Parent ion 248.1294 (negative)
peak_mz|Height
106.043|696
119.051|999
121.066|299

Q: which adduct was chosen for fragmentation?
[M-H]-
Candidate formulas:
C14H19NO3 (+0.7 ppm), C12H21F2NS (+1.6 ppm), C8H20N5O2P (+4.9 ppm), C7H16FN7O2 (+6.9 ppm); 8 CHNOPSFCl formulas within 10 ppm
Elemental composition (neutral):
C14H19NO3
Major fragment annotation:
121.066 C8H9O-, 119.051 C8H7O-, 106.043 C7H6O-
Degree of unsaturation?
6
Write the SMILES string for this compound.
CC(C(=O)NC1CCC(O)C1)c1cccc(O)c1
Instrument:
Bruker timsTOF Pro 2
CE:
60 eV
CCS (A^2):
155.0
